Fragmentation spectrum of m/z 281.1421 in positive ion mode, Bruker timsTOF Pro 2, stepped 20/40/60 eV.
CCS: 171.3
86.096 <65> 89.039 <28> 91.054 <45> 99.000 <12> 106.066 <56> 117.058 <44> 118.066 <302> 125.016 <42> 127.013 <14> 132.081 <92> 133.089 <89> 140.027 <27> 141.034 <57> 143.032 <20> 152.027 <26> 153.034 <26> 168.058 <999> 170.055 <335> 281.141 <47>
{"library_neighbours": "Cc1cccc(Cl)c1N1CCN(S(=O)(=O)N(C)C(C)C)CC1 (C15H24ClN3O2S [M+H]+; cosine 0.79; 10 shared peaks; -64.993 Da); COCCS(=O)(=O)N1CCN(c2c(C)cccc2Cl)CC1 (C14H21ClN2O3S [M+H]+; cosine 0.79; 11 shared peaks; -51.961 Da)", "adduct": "[M+H]+", "candidate_formulas": "C12H24O5S (+1.4 ppm), C15H21ClN2O (+2.1 ppm), C10H21FN4O2S (-7.5 ppm), C8H17F5N4O (+9.2 ppm); 21 CHNOPSFCl formulas within 10 ppm", "formula": "C15H21ClN2O", "groups": "amide, aniline nitrogen, benzene ring, aryl chloride", "smiles": "Cc1cc(Cl)ccc1NC(C)C(=O)NC1CCCC1"}
